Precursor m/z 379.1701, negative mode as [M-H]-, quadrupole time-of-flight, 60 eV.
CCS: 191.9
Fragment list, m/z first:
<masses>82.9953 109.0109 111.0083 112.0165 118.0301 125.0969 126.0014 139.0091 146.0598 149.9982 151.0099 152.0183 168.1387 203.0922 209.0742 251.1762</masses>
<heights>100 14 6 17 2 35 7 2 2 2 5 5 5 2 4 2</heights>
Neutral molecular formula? C19H28N2O4S
What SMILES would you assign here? CC(C)CC(C)(CC(=O)O)C(=O)N1CCCN(C(=O)c2ccsc2)CC1
